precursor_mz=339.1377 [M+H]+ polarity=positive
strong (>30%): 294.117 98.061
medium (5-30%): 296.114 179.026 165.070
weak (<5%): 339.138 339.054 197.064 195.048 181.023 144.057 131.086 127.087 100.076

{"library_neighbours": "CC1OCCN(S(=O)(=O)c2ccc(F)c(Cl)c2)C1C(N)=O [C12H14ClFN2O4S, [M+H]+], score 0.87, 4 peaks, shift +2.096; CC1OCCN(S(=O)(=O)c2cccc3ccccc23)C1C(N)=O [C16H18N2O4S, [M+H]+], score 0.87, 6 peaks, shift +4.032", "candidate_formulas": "C24H18O2 (-0.8 ppm), C16H22N2O4S (+1.2 ppm), C14H21F3N2O2S (+8.4 ppm); 65 CHNOPSFCl formulas within 10 ppm", "formula": "C16H22N2O4S", "fragments": "294.117 C15H20NO3S+, 197.064 C10H13O2S+, 195.048 C10H11O2S+, 179.026 C8H7N2OS+, 98.061 C5H8NO+", "rdbe": "7", "smiles": "CC1OCCN(S(=O)(=O)c2ccc3c(c2)CCCC3)C1C(N)=O", "instrument": "Bruker timsTOF Pro 2", "collision_energy": "20 eV", "ccs": "176.0"}
